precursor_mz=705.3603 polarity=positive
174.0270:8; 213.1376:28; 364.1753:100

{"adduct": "[2M+Na]+", "formula": "C18H23N5O2", "fragments": "364.1753 C18H23N5NaO2+", "smiles": "c1ccccc1N1CCN(C(=O)Nc2cc(OC)ncn2)C(CC)C1", "instrument": "Bruker timsTOF Pro 2", "collision_energy": "20/40/60 eV combined", "ccs": "282.4"}
